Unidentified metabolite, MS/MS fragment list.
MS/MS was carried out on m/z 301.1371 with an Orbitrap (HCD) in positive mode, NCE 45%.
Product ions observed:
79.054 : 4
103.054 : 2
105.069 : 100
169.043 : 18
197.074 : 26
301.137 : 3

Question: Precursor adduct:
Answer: [M+H]+
Question: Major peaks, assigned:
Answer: 197.074 C9H13N2OS+, 169.043 C7H9N2OS+, 105.069 C8H9+
Question: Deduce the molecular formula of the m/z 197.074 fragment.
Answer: C9H13N2OS+
Question: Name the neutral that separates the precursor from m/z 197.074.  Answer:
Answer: C8H8
Question: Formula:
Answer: C17H20N2OS
Question: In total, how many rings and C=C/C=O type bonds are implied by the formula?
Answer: 9
Question: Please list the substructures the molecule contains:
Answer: thioether; benzene ring; pyrimidine
Question: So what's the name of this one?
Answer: 4-(ethylsulfanyl)-1-(2-phenylethyl)-1,5,6,7-tetrahydro-2H-cyclopenta[d]pyrimidin-2-one
Question: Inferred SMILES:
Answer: CCSc1nc(=O)n(CCc2ccccc2)c2c1CCC2
